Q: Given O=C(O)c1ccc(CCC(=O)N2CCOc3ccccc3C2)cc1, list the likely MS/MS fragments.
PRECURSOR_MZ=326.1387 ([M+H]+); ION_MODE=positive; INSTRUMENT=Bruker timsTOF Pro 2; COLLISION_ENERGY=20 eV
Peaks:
strong (>30%): 220.098 [C12H14NO3+] 150.092 [C9H12NO+]
medium (5-30%): 326.140 [C19H20NO4+] 149.060 [C9H9O2+]
weak (<5%): 308.129 [C19H18NO3+] 133.066 [C9H9O+]
CCS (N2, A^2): 177.0
